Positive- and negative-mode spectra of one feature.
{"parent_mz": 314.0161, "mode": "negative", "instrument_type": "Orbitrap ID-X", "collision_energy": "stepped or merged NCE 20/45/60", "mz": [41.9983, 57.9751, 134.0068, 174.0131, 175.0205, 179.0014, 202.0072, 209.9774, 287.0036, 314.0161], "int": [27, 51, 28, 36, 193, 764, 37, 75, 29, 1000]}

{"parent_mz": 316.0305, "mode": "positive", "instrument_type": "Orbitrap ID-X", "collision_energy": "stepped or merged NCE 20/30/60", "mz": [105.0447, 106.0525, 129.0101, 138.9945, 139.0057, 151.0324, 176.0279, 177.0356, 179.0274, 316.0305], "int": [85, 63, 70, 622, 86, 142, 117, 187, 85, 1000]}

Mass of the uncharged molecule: 315.0234 from 314.0161 as [M-H]-, 315.0232 from 316.0305 as [M+H]+.
Q: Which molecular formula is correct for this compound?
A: C15H10ClN3OS
Q: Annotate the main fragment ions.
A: from the [M-H]- precursor, 175.0205 C8H5N3S-; 174.0131 C8H4N3S-
Q: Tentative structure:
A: O=C(Nc1nc(-c2ccncc2)cs1)c1cccc(Cl)c1
